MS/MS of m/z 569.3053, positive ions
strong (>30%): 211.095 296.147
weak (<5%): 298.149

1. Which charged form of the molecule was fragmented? [2M+Na]+
2. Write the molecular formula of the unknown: C13H23NO5
3. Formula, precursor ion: C26H46N2NaO10+
4. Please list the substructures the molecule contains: carboxylic acid, amide
5. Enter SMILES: CC(OCC1CCCCO1)C(=O)NC(C)(C)C(=O)O
6. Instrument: Bruker timsTOF Pro 2
7. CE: 20/40/60 eV combined
8. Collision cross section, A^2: 223.5
